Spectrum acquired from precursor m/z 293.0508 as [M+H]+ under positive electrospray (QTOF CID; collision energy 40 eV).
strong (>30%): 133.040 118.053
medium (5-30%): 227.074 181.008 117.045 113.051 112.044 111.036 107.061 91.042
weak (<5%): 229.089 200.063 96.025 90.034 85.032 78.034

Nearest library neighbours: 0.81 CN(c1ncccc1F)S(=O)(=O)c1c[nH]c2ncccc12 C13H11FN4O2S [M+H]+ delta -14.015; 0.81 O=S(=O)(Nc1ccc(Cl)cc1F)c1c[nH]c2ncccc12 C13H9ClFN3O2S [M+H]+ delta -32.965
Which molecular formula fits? C12H9FN4O2S
Putative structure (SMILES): O=S(=O)(Nc1ccc(F)cn1)c1c[nH]c2ncccc12
Give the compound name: N-(5-fluoropyridin-2-yl)-1H-pyrrolo[2,3-b]pyridine-3-sulfonamide
